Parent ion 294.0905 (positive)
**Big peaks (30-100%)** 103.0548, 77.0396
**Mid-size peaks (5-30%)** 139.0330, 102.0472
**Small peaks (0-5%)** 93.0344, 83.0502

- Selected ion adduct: [M+H]+
- Give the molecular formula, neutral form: C15H16ClNO3
- Which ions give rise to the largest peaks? 139.0330 C8H8Cl+, 103.0548 C8H7+, 102.0472 C8H6+, 93.0344 C6H5O+, 77.0396 C6H5+
- SMILES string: Cc1cc(CO)oc1C(=O)NC(C)c1ccc(Cl)cc1
- Instrument: Bruker timsTOF Pro 2
- CE: 60 eV
